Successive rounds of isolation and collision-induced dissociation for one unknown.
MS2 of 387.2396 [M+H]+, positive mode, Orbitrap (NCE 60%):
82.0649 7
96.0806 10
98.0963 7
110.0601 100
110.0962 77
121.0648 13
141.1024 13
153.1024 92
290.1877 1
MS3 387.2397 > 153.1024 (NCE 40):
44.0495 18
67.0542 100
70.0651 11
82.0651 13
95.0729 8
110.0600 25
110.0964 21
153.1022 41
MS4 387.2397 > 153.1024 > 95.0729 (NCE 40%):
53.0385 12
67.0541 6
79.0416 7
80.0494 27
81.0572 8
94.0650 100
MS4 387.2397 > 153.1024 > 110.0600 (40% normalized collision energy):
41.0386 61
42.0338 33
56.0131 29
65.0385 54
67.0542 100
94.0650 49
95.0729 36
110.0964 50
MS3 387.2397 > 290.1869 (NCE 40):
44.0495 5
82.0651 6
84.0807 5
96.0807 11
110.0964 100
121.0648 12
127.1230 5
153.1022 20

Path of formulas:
C21H31N4O3+ -(C13H18N2O2)-> C8H13N2O+ -(C2H4NO)-> C6H9N+
C21H31N4O3+ -(C13H18N2O2)-> C8H13N2O+ -(C2H5N)-> C6H8NO+
C21H31N4O3+ -(C5H7NO)-> C16H24N3O2+
FORMULA	C21H30N4O3
SMILES	Cc1nc(CN2CCC(CNC(=O)NCc3cccc(CO)c3)CC2)oc1C
